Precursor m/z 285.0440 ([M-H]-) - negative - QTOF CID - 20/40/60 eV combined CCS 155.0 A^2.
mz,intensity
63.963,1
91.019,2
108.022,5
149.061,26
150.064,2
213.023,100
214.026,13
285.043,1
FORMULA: C12H14O6S
SMILES: OC(=O)CCS(=O)(=O)c1ccc2c(c1)OCCCO2
